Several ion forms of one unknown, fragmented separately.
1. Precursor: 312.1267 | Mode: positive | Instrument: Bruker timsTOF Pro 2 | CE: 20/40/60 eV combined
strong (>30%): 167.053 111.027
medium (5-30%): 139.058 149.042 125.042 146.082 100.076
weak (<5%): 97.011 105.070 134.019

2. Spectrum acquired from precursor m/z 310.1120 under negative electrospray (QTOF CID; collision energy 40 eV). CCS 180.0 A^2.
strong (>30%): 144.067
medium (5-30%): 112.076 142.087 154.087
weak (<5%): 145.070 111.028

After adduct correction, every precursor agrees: 311.1194 from 312.1267 as [M+H]+, 311.1193 from 310.1120 as [M-H]-.
Provide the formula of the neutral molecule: C15H21NO4S
Interpreted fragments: from the [M+H]+ precursor, 167.053 C9H11OS+; 149.042 C9H9S+; 139.058 C8H11S+; 125.042 C7H9S+; 111.027 C6H7S+
Annotation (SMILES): Cc1ccc(CCCC(=O)NC2(C(=O)O)CCOCC2)s1
Identify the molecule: 4-[4-(5-methylthiophen-2-yl)butanamido]oxane-4-carboxylic acid
